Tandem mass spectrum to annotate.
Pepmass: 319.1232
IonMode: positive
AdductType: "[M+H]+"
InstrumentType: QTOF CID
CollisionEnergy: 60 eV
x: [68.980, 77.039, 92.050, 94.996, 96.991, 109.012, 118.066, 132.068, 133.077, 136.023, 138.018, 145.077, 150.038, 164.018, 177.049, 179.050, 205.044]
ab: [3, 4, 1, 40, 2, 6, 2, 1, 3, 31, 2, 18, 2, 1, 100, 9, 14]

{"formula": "C15H18N4O2S", "smiles": "Cc1nc(C)c2c(C)c(C(=O)NCC(=O)NC3CC3)sc2n1"}
